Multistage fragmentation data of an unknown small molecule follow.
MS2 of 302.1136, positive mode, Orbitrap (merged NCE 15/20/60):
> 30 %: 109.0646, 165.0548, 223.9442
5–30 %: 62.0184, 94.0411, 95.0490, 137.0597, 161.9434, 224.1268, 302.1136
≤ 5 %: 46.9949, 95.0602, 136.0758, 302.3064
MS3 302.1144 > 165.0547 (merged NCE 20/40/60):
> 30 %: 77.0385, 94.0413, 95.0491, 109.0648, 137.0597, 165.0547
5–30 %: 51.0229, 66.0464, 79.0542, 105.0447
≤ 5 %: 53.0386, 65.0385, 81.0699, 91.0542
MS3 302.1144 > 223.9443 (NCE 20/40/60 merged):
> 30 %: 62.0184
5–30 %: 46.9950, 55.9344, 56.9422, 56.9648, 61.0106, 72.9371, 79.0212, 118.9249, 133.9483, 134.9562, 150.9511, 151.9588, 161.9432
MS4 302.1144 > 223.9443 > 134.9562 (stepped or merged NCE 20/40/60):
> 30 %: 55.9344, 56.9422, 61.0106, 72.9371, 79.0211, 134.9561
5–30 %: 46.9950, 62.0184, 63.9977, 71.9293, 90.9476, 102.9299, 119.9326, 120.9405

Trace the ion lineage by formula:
C15H16N3O4+ -(C6H7N3O)-> C9H9O3+
Question: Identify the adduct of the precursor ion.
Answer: [M+H]+
Question: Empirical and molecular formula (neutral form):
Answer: C15H15N3O4
Question: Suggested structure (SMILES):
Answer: COc1ccc(C(NC(=O)c2cc(C)ncn2)C(=O)O)cc1
